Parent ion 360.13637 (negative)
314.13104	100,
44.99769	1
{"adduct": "[M+HCOO]-", "neutral_mass": "315.1383", "formula": "C17H18FN3O2", "fragments": "314.13104 C17H17FN3O2-", "smiles": "CCN(CC(=O)Nc1ccc(F)c(C(N)=O)c1)c1ccccc1", "instrument": "Orbitrap ID-X", "collision_energy": "NCE 15"}
